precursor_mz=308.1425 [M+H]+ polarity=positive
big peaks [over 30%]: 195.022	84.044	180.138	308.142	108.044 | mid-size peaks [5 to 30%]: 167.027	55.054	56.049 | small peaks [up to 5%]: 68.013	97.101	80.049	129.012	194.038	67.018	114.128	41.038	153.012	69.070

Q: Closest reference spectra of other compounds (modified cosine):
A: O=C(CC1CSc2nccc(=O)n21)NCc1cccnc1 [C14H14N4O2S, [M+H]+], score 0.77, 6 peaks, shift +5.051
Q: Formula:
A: C15H21N3O2S
Q: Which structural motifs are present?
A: amide, thioether, pyrimidine
Q: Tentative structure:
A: O=C(CC1CSc2nccc(=O)n21)NC1CCCCCC1
Q: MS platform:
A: Orbitrap ID-X
Q: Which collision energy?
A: merged NCE 20/30/60
